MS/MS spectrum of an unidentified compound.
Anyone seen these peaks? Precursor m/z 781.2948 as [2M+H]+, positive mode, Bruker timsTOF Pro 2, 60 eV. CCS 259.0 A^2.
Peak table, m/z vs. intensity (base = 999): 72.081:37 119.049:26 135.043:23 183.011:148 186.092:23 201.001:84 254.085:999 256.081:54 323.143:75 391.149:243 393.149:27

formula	C17H24F2N2O4S
smiles	CCN(CC)S(=O)(=O)c1ccc(C)c(C(=O)N2CCC(OC(F)F)C2)c1
name	3-[(3S)-3-(difluoromethoxy)pyrrolidine-1-carbonyl]-N,N-diethyl-4-methylbenzene-1-sulfonamide
